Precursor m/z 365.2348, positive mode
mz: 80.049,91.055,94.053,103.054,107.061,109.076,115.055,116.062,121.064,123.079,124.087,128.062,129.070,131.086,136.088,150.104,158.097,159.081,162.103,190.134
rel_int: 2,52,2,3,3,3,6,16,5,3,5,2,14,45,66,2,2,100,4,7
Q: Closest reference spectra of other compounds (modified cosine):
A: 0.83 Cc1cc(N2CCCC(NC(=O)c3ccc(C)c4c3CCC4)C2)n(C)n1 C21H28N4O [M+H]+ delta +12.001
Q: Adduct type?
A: [M+H]+
Q: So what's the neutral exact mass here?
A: 364.2263
Q: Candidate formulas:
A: C16H30F2N4O3 (-2.9 ppm), C22H28N4O (+3.3 ppm), C12H26F2N10O (+4.4 ppm); 29 CHNOPSFCl formulas within 10 ppm
Q: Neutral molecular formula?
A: C22H28N4O
Q: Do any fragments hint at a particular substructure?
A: 91.055 = benzyl/tropylium
Q: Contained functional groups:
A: amide, benzene ring, piperidine, pyrimidine
Q: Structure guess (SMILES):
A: C1CCCc2ccc(C(=O)NC3CCN(c4cc(CC)ncn4)CC3)cc21
Q: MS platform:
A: Bruker timsTOF Pro 2
Q: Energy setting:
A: 60 eV
Q: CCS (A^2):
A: 203.6
